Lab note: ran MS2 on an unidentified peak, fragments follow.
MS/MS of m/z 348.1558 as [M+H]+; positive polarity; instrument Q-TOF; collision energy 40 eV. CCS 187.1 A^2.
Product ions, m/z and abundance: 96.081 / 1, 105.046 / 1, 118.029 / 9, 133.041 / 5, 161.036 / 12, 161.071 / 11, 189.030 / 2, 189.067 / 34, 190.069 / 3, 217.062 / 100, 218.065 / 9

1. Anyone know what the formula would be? C17H21N3O5
2. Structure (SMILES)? c1(=O)[nH]c2cc(C(=O)N3CC(C)OC(CO)C3)ccc2c(=O)n1CC
